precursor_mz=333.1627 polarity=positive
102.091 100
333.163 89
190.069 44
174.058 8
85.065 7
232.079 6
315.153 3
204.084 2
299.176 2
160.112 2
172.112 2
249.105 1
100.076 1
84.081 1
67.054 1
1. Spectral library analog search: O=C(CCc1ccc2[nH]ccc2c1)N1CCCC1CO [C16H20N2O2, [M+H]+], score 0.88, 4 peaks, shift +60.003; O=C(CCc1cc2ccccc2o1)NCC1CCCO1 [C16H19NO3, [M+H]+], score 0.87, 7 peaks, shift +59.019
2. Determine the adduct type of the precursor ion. [M+H]+
3. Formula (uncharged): C18H24N2O2S
4. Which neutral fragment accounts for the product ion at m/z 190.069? C7H13NO2
5. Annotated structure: CCCn1cc(SCC(=O)NCC2CCCO2)c2ccccc21
6. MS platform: Orbitrap ID-X
7. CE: NCE 20
